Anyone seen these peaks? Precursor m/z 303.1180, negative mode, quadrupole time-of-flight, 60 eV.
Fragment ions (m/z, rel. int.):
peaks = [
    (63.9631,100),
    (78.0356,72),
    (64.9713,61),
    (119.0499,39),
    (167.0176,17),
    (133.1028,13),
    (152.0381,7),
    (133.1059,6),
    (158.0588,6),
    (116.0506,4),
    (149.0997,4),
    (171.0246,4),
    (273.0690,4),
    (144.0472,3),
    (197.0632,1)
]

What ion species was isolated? [M-H]-
Formulas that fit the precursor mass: C9H20N8S2 (+0.1 ppm), C16H20N2O2S (+2.4 ppm), C15H22ClFO3 (+3.7 ppm), C10H20ClF3N4O (-8.2 ppm); 42 CHNOPSFCl formulas within 10 ppm
Best-fit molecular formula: C16H20N2O2S
Which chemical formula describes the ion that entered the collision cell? C16H19N2O2S-
What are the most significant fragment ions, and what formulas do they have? 78.0356 C5H4N-; 64.9713 HO2S-; 63.9631 O2S-
What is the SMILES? CCC(C)c1ccc(S(=O)(=O)NCc2ccncc2)cc1
